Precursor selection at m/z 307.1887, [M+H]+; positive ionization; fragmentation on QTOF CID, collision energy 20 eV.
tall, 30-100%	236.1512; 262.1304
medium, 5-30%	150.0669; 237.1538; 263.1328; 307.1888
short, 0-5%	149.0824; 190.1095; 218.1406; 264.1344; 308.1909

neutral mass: 306.1804
precursor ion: C14H23N6O2+
fragments: 262.1304 C12H16N5O2+, 236.1512 C11H18N5O+, 150.0669 C7H8N3O+
neutral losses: C2H7N (dimethylamine or ethylamine) to 262.1304
formula: C14H22N6O2
rdbe: 7
groups: amide, urea, pyrrolidine
smiles: CCNC(=O)N1CCC(NC(=O)c2cnc(N(C)C)cn2)C1
